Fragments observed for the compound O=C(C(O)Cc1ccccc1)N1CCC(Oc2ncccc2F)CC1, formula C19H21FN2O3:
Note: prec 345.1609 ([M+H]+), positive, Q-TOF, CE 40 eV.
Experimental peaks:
strong (>30%): 84.0814 114.0356
medium (5-30%): 67.0549 82.0659 96.0250 103.0548 110.0606 121.0654 186.1281
weak (<5%): 77.0394 79.0550 82.0293 105.0707 172.1126 232.1346
CCS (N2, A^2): 181.8
